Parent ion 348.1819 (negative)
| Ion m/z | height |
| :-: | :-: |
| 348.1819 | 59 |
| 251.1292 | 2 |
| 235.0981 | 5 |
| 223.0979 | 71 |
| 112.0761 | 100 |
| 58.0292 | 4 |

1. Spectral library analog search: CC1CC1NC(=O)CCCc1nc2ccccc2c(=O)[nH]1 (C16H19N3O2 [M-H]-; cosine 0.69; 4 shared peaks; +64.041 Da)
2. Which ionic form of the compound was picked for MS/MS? [M-H]-
3. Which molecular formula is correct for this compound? C20H23N5O
4. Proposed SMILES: Cc1ccc(-c2nc3cnccn3c2NCCC(=O)NCC2CC2)cc1
5. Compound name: N-(CYCLOPROPYLMETHYL)-3-{[2-(4-METHYLPHENYL)IMIDAZO[1,2-A]PYRAZIN-3-YL]AMINO}PROPANAMIDE
6. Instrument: Orbitrap ID-X
7. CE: NCE 20
